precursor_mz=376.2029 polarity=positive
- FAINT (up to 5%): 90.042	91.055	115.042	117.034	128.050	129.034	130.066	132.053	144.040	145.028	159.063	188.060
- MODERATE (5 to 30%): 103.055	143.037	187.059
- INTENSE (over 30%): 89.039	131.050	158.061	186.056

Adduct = [M+H]+
Candidate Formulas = C14H27FN7O2P (+2.2 ppm), C13H26FN9OS (-2.4 ppm), C23H25N3O2 (+2.5 ppm), C16H32ClF2NO4 (-8.4 ppm), C15H32ClF2N3OS (+8.9 ppm); 58 CHNOPSFCl formulas within 10 ppm
Formula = C23H25N3O2
Diagnostic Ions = 91.055 = benzyl/tropylium
Groups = amide, tertiary amine, benzene ring, pyridine
Smiles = Cn1cc(C(=O)N2CCCN(Cc3ccccc3)CC2)c2ccccc2c1=O
Instrument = Bruker timsTOF Pro 2
Collision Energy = 60 eV
Ccs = 191.4
